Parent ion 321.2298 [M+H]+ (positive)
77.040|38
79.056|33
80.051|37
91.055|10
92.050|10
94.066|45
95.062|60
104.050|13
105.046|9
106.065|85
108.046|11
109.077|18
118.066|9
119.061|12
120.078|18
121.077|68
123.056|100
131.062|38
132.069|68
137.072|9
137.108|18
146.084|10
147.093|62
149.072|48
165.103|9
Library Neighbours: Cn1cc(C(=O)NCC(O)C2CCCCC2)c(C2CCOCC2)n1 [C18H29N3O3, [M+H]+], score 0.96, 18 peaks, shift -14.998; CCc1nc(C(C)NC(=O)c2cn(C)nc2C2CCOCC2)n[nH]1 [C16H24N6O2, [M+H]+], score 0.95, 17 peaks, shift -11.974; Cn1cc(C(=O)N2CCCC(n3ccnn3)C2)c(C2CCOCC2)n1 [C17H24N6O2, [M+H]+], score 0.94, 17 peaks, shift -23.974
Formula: C17H28N4O2
Fragments: 132.069 C8H8N2+, 123.056 C6H7N2O+, 106.065 C7H8N+
Smiles: CCN1CCN(C(=O)c2cn(C)nc2C2CCOCC2)C(C)C1
Name: 4-ethyl-2-methyl-1-[1-methyl-3-(oxan-4-yl)-1H-pyrazole-4-carbonyl]piperazine
Instrument: Bruker timsTOF Pro 2
Collision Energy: 60 eV
